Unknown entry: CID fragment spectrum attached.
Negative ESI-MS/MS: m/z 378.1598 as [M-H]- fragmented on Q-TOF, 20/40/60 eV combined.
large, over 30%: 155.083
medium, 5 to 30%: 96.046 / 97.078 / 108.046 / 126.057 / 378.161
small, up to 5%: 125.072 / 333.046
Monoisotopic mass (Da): 379.1663. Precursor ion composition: C19H25ClN3O3-. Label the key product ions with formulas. 155.083 C7H11N2O2-; 126.057 C6H8NO2-; 108.046 C6H6NO-; 97.078 C5H9N2-; 96.046 C5H6NO-. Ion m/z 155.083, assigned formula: C7H11N2O2-. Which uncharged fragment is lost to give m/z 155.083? C12H14ClNO. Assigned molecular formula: C19H26ClN3O3. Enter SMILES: CC(C)C(CNC(=O)N1CCC2(CC1)NC(=O)CO2)c1ccc(Cl)cc1. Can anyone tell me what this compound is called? N-[2-(4-chlorophenyl)-3-methylbutyl]-3-oxo-1-oxa-4,8-diazaspiro[4.5]decane-8-carboxamide.
